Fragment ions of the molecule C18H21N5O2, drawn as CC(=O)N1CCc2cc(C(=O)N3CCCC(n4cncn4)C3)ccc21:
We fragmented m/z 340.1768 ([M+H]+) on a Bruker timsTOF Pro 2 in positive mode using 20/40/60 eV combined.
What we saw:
peak 340.1769 4 (C18H22N5O2+), peak 188.0714 100 (C11H10NO2+), peak 146.0608 82 (C9H8NO+), peak 118.0658 23 (C8H8N+), peak 117.0577 3 (C8H7N+), peak 91.0543 2 (C7H7+)
